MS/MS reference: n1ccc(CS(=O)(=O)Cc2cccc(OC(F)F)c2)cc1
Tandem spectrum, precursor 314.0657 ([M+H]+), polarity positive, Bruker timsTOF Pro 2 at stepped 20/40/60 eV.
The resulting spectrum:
Tall (above 30% of base peak): 93.0577
Medium (5-30%): 92.0500; 250.1045; 314.0663
Short (below 5%): 67.0421; 157.0465; 182.0964; 230.0979
Collision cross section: 165.7
